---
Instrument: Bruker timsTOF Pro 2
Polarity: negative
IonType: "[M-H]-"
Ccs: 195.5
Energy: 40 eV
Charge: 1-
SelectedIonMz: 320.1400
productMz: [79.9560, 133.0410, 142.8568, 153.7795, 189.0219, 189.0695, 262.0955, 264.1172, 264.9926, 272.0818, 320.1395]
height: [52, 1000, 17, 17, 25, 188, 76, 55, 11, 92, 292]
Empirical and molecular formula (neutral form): C19H19N3O2
Main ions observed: 272.0818 C17H10N3O-, 133.0410 C7H5N2O-
2D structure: CCC(=O)Nc1cccc(NC(=O)c2cccc3c2ccn3C)c1
